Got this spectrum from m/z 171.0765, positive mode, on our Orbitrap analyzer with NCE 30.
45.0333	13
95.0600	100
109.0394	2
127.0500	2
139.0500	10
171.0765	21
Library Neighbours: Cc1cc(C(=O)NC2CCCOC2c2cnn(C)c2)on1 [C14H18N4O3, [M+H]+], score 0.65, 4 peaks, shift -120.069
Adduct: [M+H]+
Candidate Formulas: C7H10N2O3 (+0.5 ppm), C5H12F2N2S (+1.8 ppm)
Formula: C7H10N2O3
Smiles: COCc1nn(C)cc1C(=O)O
